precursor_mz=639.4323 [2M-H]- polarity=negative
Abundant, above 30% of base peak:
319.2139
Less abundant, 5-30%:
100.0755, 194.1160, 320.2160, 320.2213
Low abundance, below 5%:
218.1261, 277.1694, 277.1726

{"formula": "C17H28N4O2", "fragments": "319.2139 C17H27N4O2-; 100.0755 C5H10NO-", "smiles": "CC(C)n1nccc1NC(=O)C1CCN(C(=O)C(C)(C)C)CC1", "instrument": "Bruker timsTOF Pro 2", "collision_energy": "60 eV", "ccs": "262.9"}
